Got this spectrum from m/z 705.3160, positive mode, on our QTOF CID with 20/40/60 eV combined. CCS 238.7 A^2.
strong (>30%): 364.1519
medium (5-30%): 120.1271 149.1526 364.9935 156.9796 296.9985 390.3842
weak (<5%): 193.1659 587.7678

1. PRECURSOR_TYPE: [2M+Na]+
2. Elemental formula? C20H23NO4
3. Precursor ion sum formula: C40H46N2NaO8+
